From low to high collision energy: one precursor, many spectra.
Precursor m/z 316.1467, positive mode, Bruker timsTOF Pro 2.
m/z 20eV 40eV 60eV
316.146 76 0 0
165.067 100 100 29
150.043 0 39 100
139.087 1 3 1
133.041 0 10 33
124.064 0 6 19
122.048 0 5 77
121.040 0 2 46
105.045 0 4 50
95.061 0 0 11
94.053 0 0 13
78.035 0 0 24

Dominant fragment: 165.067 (C8H9N2O2+) at low energy, 150.043 (C7H6N2O2+) at high energy.
adduct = [M+H]+
fragments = 165.067 C8H9N2O2+; 150.043 C7H6N2O2+; 95.061 C5H7N2+; 94.053 C5H6N2+
formula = C17H18FN3O2
smiles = COc1ccc(NC(=O)NC2CC2c2cccc(F)c2)c(C)n1
